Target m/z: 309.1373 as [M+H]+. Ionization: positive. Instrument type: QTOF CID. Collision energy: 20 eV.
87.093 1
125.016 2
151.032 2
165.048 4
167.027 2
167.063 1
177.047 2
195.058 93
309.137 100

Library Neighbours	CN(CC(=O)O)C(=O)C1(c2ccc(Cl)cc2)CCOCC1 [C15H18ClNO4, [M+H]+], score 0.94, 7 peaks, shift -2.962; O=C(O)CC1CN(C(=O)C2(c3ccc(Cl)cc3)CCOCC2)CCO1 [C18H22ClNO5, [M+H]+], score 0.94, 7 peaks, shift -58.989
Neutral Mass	308.1292
Candidate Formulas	C16H21ClN2O2 (+2.8 ppm), C15H21N2O3P (+3.4 ppm), C17H16N4O2 (+8.8 ppm); 35 CHNOPSFCl formulas within 10 ppm
Formula	C16H21ClN2O2
Precursor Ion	C16H22ClN2O2+
Fragments	195.058 C11H12ClO+, 165.048 C10H10Cl+
Smiles	NC1CCN(C(=O)C2(c3ccc(Cl)cc3)CCOCC2)C1
